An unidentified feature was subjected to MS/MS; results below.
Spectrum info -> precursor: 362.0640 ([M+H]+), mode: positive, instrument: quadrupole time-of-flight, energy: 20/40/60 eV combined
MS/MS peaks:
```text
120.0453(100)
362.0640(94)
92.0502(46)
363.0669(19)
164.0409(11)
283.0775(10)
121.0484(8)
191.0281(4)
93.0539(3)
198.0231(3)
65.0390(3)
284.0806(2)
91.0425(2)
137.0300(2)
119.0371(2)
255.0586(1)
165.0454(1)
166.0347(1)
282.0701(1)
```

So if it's [M+H]+, the molecule itself is 362.0640 - 1.0073 = 361.0567 Da.
128 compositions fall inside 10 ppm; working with C16H15N3O3S2 (+3.4 ppm; RDBE 11).
Peak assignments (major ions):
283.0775 C15H13N3OS+, loss of CH3O2S
191.0281 C9H7N2OS+, loss of C7H9NO2S
164.0409 C8H8N2S+, loss of C8H8NO3S
120.0453 C7H6NO+, loss of C9H10N2O2S2
92.0502 C6H6N+, loss of C10H10N2O3S2
Q: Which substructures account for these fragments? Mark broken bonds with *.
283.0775 *Nc1cccc(C(=O)Nc2ccc3nc(C)sc3c2)c1
191.0281 *C(=O)Nc1ccc2nc(C)sc2c1
164.0409 *Nc1ccc2nc(C)sc2c1
92.0502 *Nc1cccc(*)c1
Structure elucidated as Cc1nc2ccc(NC(=O)c3cccc(NS(C)(=O)=O)c3)cc2s1; its formula is C16H15N3O3S2.
